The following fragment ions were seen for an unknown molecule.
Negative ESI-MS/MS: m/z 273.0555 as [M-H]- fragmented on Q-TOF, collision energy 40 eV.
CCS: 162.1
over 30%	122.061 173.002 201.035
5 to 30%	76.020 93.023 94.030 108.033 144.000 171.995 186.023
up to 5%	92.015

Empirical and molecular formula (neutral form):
C10H14N2O5S
Functional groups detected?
carboxylic acid, sulfonamide, pyridine
What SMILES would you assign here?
CCOc1ccc(S(=O)(=O)NC(C)C(=O)O)cn1
